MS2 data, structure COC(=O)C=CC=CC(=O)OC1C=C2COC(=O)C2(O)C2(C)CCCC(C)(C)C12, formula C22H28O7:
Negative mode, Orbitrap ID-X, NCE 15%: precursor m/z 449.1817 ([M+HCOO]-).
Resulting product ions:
44.998 100
155.035 67
185.045 5
185.082 8
449.179 4
